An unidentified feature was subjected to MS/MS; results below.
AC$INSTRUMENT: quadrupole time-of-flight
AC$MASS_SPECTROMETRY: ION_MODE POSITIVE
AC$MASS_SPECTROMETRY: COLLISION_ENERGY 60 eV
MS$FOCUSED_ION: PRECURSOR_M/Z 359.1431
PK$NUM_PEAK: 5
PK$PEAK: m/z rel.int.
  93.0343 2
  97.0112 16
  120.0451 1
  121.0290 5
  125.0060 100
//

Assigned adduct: [M+H]+. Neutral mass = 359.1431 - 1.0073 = 358.1358 Da.
Mass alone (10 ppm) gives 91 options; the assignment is C19H22N2O3S, error +2.0 ppm, RDBE 10.
Fragment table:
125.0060 C6H5OS+, loss of C13H18N2O2
97.0112 C5H5S+, loss of C14H18N2O3
Formula C19H22N2O3S - structure Cc1cc(C(=O)Nc2ccc(C(=O)N(C)C3CCOCC3)cc2)cs1.
